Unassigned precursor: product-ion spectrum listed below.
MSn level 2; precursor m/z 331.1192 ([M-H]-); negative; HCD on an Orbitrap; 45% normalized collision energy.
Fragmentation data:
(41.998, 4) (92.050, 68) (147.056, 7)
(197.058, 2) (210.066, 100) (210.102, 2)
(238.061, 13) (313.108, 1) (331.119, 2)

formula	C19H16N4O2
smiles	c1ccccc1NC(=O)Cn1[nH]c2c(cnc3ccc(C)cc32)c1=O
name	2-{8-METHYL-3-OXO-2H,3H,5H-PYRAZOLO[4,3-C]QUINOLIN-2-YL}-N-PHENYLACETAMIDE
